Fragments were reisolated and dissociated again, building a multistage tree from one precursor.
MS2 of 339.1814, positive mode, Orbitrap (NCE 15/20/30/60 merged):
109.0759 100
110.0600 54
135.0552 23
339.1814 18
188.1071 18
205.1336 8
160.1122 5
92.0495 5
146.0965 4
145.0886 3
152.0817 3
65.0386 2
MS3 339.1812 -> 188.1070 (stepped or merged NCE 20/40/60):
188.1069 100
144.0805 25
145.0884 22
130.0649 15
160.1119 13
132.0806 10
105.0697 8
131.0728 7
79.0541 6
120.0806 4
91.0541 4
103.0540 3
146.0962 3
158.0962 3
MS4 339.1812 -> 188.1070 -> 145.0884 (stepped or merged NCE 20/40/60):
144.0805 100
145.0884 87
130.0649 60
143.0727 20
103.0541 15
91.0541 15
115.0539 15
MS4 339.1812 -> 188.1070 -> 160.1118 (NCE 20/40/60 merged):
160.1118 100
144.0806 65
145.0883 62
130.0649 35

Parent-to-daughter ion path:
C19H23N4O2+ -(C7H9N3O)-> C12H14NO+ -(C2H3O)-> C10H11N+
C19H23N4O2+ -(C7H9N3O)-> C12H14NO+ -(CO)-> C11H14N+
Adduct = [M+H]+
Formula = C19H22N4O2
Smiles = Cc1ccc(N2CC(NC(=O)NCc3ccccn3)CC2=O)cc1C
